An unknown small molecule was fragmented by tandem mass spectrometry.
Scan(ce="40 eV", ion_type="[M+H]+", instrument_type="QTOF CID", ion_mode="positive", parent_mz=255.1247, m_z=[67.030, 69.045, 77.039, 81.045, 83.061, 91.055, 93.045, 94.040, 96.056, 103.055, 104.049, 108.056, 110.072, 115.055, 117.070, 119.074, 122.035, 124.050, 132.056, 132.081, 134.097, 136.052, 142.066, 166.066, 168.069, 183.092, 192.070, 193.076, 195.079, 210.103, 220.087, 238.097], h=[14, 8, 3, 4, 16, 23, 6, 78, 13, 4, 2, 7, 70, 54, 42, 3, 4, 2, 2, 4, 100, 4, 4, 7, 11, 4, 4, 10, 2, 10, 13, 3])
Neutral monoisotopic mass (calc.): 254.1168. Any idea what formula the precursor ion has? C14H15N4O+. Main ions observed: 134.097 C9H12N+; 115.055 C9H7+; 94.040 C4H4N3+. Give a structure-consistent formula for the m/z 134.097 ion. C9H12N+. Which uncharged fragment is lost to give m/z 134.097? C5H3N3O. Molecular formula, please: C14H14N4O. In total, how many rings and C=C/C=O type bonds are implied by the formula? 10. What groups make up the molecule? amide, aniline nitrogen, benzene ring. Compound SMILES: Nc1nccnc1C(=O)NC1(c2ccccc2)CC1.
